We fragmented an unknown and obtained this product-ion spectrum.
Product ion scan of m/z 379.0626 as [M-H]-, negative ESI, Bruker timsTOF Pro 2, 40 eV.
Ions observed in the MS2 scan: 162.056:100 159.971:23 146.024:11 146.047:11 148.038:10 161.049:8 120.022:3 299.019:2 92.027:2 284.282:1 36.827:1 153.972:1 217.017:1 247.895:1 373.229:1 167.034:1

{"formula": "C18H18Cl2N2O3", "smiles": "CCOc1ccc(C(=O)N(C)CC(=O)Nc2c(Cl)cccc2Cl)cc1", "name": "N-(2,6-dichlorophenyl)-2-[1-(4-ethoxyphenyl)-N-methylformamido]acetamide"}
